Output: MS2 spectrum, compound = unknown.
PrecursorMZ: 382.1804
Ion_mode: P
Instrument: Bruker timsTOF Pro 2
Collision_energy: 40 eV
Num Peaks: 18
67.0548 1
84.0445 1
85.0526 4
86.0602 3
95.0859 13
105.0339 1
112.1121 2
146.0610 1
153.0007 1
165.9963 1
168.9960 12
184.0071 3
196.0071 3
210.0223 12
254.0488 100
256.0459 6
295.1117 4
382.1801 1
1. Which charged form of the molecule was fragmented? [M+H]+
2. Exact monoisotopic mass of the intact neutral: 381.1722
3. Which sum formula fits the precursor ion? C18H28N3O4S+
4. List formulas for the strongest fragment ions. 295.1117 C14H19N2O3S+, 254.0488 C11H12NO4S+, 210.0223 C9H8NO3S+, 168.9960 C7H5O3S+, 95.0859 C7H11+
5. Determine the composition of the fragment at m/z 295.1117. C14H19N2O3S+
6. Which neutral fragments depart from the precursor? C4H9NO (morpholine) to 295.1117
7. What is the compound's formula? C18H27N3O4S
8. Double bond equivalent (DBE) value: 7
9. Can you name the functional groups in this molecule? amide; primary amine; sulfonamide; benzene ring; piperidine; morpholine
10. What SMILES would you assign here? NCCC1CCCCN1S(=O)(=O)c1ccccc1C(=O)N1CCOCC1
